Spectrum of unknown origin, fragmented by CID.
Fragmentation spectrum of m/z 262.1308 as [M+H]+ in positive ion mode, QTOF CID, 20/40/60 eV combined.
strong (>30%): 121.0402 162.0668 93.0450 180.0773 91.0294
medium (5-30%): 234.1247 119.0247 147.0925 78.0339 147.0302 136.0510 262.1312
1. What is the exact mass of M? 261.1226
2. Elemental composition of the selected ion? C12H16N5O2+
3. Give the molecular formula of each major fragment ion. 147.0302 C6H3N4O+; 78.0339 C5H4N+
4. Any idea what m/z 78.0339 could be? C5H4N+
5. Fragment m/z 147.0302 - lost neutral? C6H13NO
6. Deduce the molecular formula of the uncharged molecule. C12H15N5O2
7. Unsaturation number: 8
8. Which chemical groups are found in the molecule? amide, pyridine
9. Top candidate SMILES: C1CC(C)N(C(=O)c2cccn3nnnc23)CCO1
10. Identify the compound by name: 5-methyl-4-{[1,2,3,4]tetrazolo[1,5-a]pyridine-8-carbonyl}-1,4-oxazepane
